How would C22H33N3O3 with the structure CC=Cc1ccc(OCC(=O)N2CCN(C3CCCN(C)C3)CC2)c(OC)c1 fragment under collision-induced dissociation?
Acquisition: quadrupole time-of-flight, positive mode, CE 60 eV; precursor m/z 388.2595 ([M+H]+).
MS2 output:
strong (>30%): 98.0970 [C6H12N+]
medium (5-30%): 70.0660 [C4H8N+] 84.0813 [C5H10N+] 96.0810 [C6H10N+]
